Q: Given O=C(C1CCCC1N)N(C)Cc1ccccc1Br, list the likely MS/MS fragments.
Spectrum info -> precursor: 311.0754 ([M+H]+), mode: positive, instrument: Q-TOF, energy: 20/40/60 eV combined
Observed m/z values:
(311.075 : 0.290) = C14H20BrN2O+
(294.049 : 0.054) = C14H17BrNO+
(200.008 : 0.707) = C8H11BrN+
(168.965 : 1.000) = C7H6Br+
(112.076 : 0.226) = C6H10NO+
(90.047 : 0.196) = C7H6+
(89.039 : 0.096) = C7H5+
(84.081 : 0.146) = C5H10N+
(69.070 : 0.071) = C5H9+
(67.055 : 0.099) = C5H7+
Ion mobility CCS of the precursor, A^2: 161.4
